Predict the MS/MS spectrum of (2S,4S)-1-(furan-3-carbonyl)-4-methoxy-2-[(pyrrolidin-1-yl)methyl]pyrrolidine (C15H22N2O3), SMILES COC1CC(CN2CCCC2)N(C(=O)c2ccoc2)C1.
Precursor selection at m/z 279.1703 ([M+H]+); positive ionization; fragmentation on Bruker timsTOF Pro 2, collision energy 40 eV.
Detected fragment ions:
<mz>95.013 108.045 136.040 176.071 208.097</mz>
<y>100 6 6 3 83</y>
CCS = 164.4
